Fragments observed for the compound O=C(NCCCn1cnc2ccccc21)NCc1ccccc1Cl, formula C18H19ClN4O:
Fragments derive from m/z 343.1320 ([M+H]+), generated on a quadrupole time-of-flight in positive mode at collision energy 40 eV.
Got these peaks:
low (<5%): 132.046 [C8H6NO+], 154.042. mid (5-30%): 119.061 [C7H7N2+], 202.098 [C11H12N3O+]. high (>30%): 125.016 [C7H6Cl+], 225.080 [C11H14ClN2O+].
